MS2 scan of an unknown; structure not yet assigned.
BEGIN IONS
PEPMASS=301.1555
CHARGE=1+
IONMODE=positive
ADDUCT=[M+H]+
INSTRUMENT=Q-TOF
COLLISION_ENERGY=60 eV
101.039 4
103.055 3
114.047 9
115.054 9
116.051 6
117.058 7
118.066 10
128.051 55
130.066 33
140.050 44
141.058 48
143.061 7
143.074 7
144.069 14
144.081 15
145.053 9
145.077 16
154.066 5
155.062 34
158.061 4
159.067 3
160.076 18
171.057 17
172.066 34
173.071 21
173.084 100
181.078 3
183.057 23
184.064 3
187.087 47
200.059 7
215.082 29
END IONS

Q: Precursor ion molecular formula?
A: C17H21N2O3+
Q: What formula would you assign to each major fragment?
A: 187.087 C11H11N2O+; 173.084 C11H11NO+; 172.066 C10H8N2O+; 155.062 C10H7N2+; 141.058 C10H7N+; 140.050 C10H6N+; 130.066 C9H8N+; 128.051 C9H6N+
Q: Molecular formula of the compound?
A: C17H20N2O3
Q: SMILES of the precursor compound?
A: COc1cc(CNC(=O)C2(OC)CCC2)c2ccccc2n1
